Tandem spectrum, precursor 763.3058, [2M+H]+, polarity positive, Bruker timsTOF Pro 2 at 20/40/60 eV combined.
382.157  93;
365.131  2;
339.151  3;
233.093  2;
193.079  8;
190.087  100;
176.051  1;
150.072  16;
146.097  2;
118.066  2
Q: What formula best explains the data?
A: C21H20FN3O3
Q: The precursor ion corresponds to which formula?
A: C42H41F2N6O6+
Q: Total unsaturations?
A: 13
Q: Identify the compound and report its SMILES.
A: Cc1c(F)ccc2[nH]c(C(=O)NC(C)c3cccc(N4CCOC4=O)c3)cc12
